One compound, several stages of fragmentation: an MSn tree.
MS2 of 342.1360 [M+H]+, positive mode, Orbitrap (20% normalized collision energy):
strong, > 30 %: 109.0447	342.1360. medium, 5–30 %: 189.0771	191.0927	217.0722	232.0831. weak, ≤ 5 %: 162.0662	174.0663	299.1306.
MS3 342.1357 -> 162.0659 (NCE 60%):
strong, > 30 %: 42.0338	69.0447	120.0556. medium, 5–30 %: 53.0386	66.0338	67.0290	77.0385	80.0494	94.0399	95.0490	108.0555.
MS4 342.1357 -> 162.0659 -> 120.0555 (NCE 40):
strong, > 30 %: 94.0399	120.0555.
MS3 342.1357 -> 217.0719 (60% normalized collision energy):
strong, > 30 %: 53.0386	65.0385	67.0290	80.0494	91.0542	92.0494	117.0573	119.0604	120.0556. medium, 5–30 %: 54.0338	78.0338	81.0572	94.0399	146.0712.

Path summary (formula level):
C17H17FN5O2+ -(C9H9FN2O)-> C8H8N3O+ -(C2H2O)-> C6H6N3+
C17H17FN5O2+ -(C7H8FN)-> C10H9N4O2+
Provide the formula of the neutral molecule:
C17H16FN5O2
Report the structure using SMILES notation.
O=C(NCc1ccc(F)cc1)N1CCc2nc3cc[nH]n3c(=O)c2C1
What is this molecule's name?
N-(4-fluorobenzyl)-9-oxo-1,5,6,9-tetrahydropyrazolo[1,5-a]pyrido[4,3-d]pyrimidine-7(8H)-carboxamide
